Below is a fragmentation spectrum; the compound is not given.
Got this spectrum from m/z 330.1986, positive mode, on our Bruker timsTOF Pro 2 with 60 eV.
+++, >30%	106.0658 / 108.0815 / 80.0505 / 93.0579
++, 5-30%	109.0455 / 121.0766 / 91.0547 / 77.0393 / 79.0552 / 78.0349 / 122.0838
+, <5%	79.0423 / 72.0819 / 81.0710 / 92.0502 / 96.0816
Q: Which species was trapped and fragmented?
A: [M+H]+
Q: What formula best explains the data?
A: C19H24FN3O
Q: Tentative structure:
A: c1(C(C)N(CC)C(=O)NC(C)Cc2ccccc2F)cccnc1
